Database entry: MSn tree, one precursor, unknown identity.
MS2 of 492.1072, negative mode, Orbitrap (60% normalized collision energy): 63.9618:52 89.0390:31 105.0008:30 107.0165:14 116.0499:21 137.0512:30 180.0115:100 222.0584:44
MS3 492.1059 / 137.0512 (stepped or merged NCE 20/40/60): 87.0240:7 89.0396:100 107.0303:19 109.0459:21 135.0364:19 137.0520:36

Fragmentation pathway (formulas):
C22H23FN3O5S2-, minus C15H17NO5S2 gives C7H6FN2-
Adduct: [M-H]-
Formula: C22H24FN3O5S2
Smiles: CCCS(=O)(=O)c1c(S(=O)(=O)CCC)c2ccccn2c1C(=O)NN=Cc1cccc(F)c1
Name: N'-(3-fluorobenzylidene)-1,2-bis(propylsulfonyl)-3-indolizinecarbohydrazide
